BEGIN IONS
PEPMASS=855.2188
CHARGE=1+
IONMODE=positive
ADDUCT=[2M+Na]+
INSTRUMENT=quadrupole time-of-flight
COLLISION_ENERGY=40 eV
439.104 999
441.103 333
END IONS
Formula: C21H21ClN2O5
